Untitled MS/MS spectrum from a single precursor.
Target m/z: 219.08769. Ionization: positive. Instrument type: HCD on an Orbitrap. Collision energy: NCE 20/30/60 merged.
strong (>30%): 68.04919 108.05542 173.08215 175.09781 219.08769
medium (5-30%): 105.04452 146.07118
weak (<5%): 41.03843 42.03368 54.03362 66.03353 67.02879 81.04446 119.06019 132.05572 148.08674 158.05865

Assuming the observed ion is [M+H]+, M is 219.08769 - 1.0073 = 218.0804 Da.
Exam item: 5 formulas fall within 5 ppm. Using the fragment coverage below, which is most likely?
C10H10N4O2 +0.2 ppm, 100%
C5H13F3N4S -4.1 ppm, 2%
C5H11ClN8 +4.1 ppm, 31%
Second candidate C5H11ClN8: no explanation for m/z 175.09781. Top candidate C10H10N4O2: C9H11N4+.
Of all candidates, C10H10N4O2 explains the product ions best (+0.2 ppm, RDBE 8).
Product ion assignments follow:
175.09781 C9H11N4+, loss of carbon dioxide (CO2)
173.08215 C9H9N4+, loss of formic acid (or H2O + CO) (CH2O2)
105.04452 C6H5N2+, loss of C4H6N2O2
Fragment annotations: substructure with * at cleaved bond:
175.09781 *c1nc(-c2ccn(C)n2)ncc1C
173.08215 *c1nc(-c2ccn(C)n2)ncc1C
Answer: C10H10N4O2, Cc1cnc(-c2ccn(C)n2)nc1C(=O)O
